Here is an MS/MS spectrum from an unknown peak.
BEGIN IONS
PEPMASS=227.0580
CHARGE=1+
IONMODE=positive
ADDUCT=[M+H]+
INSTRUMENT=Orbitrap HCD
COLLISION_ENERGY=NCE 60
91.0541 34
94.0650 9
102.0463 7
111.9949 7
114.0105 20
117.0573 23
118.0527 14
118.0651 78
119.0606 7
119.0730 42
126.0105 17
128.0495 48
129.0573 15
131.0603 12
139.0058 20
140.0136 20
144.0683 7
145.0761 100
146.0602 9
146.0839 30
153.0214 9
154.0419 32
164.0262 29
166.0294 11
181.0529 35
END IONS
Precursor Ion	C10H12ClN2O2+
Fragments	181.0529 C9H10ClN2+, 145.0761 C9H9N2+, 128.0495 C9H6N+
Formula	C10H11ClN2O2
Smiles	O=C(O)c1ccc(Cl)c(N2CCCC2)n1
Name	5-Chloro-6-pyrrolidin-1-ylpyridine-2-carboxylic acid
